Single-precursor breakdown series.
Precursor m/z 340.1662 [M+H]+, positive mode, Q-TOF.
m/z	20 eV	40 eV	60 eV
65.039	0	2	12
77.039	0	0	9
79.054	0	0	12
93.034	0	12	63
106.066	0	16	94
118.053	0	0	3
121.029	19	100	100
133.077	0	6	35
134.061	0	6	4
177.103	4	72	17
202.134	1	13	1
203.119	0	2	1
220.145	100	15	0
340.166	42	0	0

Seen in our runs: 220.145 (C12H18N3O+) tops the low-energy scan, 121.029 (C7H5O2+) tops the high-energy scan.
FRAGMENTS	220.145 C12H18N3O+; 202.134 C12H16N3+; 177.103 C10H13N2O+; 133.077 C8H9N2+; 121.029 C7H5O2+; 106.066 C7H8N+; 93.034 C6H5O+; 79.054 C6H7+
FORMULA	C19H21N3O3
NAME	4-[4-(4-ethylpyridine-2-carbonyl)piperazine-1-carbonyl]phenol
SMILES	CCc1ccnc(C(=O)N2CCN(C(=O)c3ccc(O)cc3)CC2)c1
